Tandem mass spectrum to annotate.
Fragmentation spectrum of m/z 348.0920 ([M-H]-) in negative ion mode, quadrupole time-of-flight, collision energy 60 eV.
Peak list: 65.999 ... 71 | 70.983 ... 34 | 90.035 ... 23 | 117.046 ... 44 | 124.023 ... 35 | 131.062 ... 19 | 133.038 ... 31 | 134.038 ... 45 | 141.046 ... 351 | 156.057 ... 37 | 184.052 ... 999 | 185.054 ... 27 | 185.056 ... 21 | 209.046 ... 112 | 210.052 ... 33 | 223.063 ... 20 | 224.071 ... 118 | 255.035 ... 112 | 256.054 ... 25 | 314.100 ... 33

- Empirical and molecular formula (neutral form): C18H15N5OS
- Elucidated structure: Cc1ccc(SCc2nc3c(cnn3-c3ccccc3)c(=O)[nH]2)nc1
